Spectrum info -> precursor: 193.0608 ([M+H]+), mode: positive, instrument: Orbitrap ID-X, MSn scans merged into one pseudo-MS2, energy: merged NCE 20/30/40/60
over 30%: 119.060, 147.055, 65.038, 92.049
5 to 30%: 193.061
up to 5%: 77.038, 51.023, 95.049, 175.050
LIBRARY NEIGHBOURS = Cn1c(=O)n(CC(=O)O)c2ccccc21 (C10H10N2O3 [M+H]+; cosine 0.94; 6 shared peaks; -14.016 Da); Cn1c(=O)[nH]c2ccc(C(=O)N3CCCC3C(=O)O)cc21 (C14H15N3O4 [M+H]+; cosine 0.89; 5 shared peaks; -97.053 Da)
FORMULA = C9H8N2O3
DIAGNOSTIC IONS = 77.038 = phenyl
SMILES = O=C(O)Cn1c(=O)[nH]c2ccccc21
